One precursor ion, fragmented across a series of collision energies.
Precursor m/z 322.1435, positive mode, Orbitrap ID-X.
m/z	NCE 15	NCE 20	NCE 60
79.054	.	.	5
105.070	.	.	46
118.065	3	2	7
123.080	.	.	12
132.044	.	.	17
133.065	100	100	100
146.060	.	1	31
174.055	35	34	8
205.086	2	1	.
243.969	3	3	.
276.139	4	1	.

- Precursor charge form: [M+H]+
- Key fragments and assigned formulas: 174.055 C10H8NO2+, 146.060 C9H8NO+, 133.065 C9H9O+, 105.070 C8H9+
- So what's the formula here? C20H19NO3
- What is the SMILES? c1cc(C(=O)CC(C(=O)O)c2c[nH]c3ccccc23)c(C)cc1C
- Name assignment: Auxinole
